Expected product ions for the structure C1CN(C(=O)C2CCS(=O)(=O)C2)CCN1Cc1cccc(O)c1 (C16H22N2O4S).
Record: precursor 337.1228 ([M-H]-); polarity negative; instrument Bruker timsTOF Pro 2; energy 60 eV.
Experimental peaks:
m/z=63.9628; i=86; assignment=O2S-
m/z=106.0418; i=100; assignment=C7H6O-
m/z=107.0500; i=18; assignment=C7H7O-
Collision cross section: 172.0
